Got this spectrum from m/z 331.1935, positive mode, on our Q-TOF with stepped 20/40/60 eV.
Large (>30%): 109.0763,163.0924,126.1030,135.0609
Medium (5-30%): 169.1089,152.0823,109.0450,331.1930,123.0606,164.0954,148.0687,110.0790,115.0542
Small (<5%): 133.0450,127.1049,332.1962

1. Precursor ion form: [M+H]+
2. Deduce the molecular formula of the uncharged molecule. C18H23FN4O
3. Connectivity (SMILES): c12c(F)cccc1C(NC(=O)NCCc1cnn(C)c1)C(C)CC2
